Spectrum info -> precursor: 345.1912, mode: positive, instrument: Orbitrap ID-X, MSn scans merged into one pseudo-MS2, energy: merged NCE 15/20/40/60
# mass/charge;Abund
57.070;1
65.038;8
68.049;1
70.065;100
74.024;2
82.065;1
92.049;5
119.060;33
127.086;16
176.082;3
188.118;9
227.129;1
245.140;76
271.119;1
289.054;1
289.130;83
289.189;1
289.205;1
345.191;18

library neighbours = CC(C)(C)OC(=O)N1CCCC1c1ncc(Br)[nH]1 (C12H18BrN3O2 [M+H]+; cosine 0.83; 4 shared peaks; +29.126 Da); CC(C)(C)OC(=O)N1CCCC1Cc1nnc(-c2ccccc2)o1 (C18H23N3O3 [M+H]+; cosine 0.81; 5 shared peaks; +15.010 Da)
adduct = [M+H]+
neutral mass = 344.1848
formula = C18H24N4O3
diagnostic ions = 70.065 = pyrrolinium (proline/pyrrolidine immonium)
smiles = CC(C)(C)OC(=O)NCC(=O)N1CCC(n2cnc3ccccc32)C1
